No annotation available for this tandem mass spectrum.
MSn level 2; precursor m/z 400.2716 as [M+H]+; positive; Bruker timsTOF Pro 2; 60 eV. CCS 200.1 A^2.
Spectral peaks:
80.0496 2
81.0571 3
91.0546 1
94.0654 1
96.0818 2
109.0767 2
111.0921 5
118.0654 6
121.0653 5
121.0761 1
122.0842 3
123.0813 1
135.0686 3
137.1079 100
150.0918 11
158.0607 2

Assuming [M+H]+, what neutral mass results? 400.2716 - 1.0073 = 399.2643 Da.
The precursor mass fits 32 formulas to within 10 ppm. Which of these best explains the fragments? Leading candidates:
C19H34FN5O3 -0.6 ppm, 99%
C22H33N5O2 +2.2 ppm, 100%
C17H34ClN9 +4.4 ppm, 99%
Annotation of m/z 123.0813 as C8H11O+ requires C22H33N5O2; C17H34ClN9 cannot supply it.
Scoring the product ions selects C22H33N5O2 (mass error +2.2 ppm, RDBE 9).
Peak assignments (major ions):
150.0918 C9H12NO+, loss of C13H22N4O
137.1079 C8H13N2+, loss of C14H21N3O2
121.0653 C8H9O+, loss of C14H25N5O
118.0654 C8H8N+, loss of C14H26N4O2
111.0921 C6H11N2+, loss of C16H23N3O2
Here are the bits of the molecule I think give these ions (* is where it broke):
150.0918 *NCC(*)c1ccc(OC)cc1
137.1079 *C(C)c1c(C)nn(C)c1C
121.0653 *C(*)c1ccc(OC)cc1
111.0921 *c1c(C)nn(C)c1C
Assigned: 1-[2-(4-methoxyphenyl)-2-(pyrrolidin-1-yl)ethyl]-3-[1-(1,3,5-trimethyl-1H-pyrazol-4-yl)ethyl]urea / C22H33N5O2 / COc1ccc(C(CNC(=O)NC(C)c2c(C)nn(C)c2C)N2CCCC2)cc1
Stereo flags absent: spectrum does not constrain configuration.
